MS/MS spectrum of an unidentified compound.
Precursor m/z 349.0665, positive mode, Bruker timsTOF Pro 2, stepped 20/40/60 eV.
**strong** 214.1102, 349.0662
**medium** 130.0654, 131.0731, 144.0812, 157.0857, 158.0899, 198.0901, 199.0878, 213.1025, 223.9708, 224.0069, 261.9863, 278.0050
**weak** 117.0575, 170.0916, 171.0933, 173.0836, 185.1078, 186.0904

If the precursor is [M+H]+, then M = 349.0665 - 1.0073 = 348.0592 Da.
Elemental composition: C15H17BrN4O, +1.9 ppm, RDBE 9.
Here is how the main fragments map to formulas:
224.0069 C10H11BrN+, loss of C5H7N3O
223.9708 C9H7BrNO+, loss of C6H11N3
144.0812 C10H10N+, loss of C5H8BrN3O
Pretty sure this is CCn1nncc1C(=O)N1CCCc2ccc(Br)c(C)c21 - formula checks out as C15H17BrN4O.
